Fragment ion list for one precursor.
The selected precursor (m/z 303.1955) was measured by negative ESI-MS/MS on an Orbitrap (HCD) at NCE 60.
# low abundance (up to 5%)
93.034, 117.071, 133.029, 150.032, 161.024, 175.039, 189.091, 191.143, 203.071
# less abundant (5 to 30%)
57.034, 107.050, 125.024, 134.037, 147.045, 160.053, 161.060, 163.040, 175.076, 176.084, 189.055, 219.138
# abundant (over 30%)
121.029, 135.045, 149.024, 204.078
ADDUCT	[M-H]-
NEUTRAL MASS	304.2038
PRECURSOR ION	C19H27O3-
FORMULA	C19H28O3
RDBE	6
SMILES	C(CCCCC)Cc1c(O)cc(CC=C(C)C)c(O)c1C=O
NAME	Flavoglaucin
